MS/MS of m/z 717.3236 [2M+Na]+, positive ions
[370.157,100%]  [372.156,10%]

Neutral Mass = 347.1667
Formula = C18H25N3O2S
Instrument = Bruker timsTOF Pro 2
Collision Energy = 60 eV
Ccs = 257.4
